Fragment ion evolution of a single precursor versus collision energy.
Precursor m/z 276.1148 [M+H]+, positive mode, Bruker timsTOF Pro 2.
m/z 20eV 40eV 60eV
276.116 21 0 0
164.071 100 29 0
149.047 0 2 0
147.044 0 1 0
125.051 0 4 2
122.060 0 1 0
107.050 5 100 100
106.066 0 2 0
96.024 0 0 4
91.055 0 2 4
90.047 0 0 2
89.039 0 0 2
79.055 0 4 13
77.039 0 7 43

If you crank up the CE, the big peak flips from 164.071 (C9H10NO2+) to 107.050 (C7H7O+).
MolecularFormula: C14H14FN3O2
Enter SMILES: NC(=O)COc1cccc(CNc2ncccc2F)c1
